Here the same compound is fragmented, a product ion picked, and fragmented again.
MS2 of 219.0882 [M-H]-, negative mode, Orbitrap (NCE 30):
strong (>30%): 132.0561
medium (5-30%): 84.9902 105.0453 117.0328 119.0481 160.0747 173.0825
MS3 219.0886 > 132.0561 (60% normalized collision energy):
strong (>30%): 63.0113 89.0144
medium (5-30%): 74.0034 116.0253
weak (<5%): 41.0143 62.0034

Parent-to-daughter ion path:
C10H11N4O2- -(C3H5NO2)-> C7H6N3-
Assigned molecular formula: C10H12N4O2
Structure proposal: Cc1nn(C)cc1-c1ccn(CC(=O)O)n1
